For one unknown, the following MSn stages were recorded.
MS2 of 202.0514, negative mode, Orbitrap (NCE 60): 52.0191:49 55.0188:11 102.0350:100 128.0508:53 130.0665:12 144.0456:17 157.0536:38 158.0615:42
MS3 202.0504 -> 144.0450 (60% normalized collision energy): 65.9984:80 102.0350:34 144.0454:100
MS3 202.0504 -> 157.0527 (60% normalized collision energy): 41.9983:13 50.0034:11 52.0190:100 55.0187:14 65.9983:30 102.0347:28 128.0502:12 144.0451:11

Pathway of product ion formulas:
C11H8NO3- -(C2H2O2)-> C9H6NO-
C11H8NO3- -(CHO2)-> C10H7NO-
{"adduct": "[M-H]-", "formula": "C11H9NO3", "smiles": "O=C(O)Cn1ccc(=O)c2ccccc21"}
